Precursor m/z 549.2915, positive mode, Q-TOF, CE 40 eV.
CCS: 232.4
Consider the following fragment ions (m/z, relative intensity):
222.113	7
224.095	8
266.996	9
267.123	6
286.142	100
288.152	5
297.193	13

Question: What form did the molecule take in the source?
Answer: [2M+Na]+
Question: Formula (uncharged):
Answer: C15H21NO3
Question: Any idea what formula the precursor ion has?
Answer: C30H42N2NaO6+
Question: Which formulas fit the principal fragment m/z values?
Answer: 286.142 C15H21NNaO3+; 222.113 C12H16NO3+
Question: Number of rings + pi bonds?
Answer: 6
Question: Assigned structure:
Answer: CC(C)Oc1ccccc1NC(=O)C1OCCC1C
